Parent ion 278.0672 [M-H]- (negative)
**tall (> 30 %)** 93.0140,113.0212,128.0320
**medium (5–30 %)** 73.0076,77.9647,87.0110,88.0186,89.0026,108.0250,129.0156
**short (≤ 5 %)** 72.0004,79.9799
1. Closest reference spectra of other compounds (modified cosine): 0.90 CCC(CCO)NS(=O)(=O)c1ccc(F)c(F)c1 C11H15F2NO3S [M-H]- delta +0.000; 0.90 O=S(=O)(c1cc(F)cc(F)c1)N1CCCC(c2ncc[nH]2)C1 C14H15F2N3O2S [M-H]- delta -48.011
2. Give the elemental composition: C11H15F2NO3S
3. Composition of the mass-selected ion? C11H14F2NO3S-
4. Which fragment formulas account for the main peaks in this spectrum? 113.0212 C6H3F2-; 93.0140 C6H2F-; 73.0076 C6H-
5. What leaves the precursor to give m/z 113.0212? C5H11NO3S
6. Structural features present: alcohol; sulfonamide; benzene ring; aryl fluoride
7. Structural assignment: CCCC(O)CNS(=O)(=O)c1cc(F)cc(F)c1
8. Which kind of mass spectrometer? Bruker timsTOF Pro 2
9. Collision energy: 60 eV
10. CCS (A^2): 158.4
